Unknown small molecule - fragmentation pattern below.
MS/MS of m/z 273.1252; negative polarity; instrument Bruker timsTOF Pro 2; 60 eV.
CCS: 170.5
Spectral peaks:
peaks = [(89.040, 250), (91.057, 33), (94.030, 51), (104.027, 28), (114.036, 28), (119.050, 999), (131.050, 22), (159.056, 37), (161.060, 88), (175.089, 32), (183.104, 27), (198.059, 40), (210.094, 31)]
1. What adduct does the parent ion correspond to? [M-H]-
2. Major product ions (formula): 210.094 C14H12NO-, 198.059 C12H8NO2-, 175.089 C10H11N2O-, 161.060 C10H9O2-, 119.050 C8H7O-, 94.030 C5H4NO-, 91.057 C7H7-, 89.040 C7H5-
3. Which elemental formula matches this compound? C15H18N2O3
4. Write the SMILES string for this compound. CC1NC(=O)CCC1NC(=O)c1ccc2c(c1)COC2
5. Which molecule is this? N-(2-methyl-6-oxopiperidin-3-yl)-1,3-dihydro-2-benzofuran-5-carboxamide
